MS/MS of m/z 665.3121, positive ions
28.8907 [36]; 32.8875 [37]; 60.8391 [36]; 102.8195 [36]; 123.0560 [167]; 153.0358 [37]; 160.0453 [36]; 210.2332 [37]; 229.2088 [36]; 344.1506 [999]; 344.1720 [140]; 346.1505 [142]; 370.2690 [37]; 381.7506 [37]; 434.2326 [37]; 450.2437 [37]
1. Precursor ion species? [2M+Na]+
2. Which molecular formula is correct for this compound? C15H23N5OS
3. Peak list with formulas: 123.0560 C6H7N2O+
4. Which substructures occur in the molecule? urea, pyrazole, thiazole
5. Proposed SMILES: CCc1cc(CNC(=O)NCc2csc(C(C)(C)C)n2)[nH]n1
6. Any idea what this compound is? 1-[(2-tert-butyl-1,3-thiazol-4-yl)methyl]-3-[(3-ethyl-1H-pyrazol-5-yl)methyl]urea
7. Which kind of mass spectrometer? Bruker timsTOF Pro 2
8. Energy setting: 60 eV
9. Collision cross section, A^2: 293.4
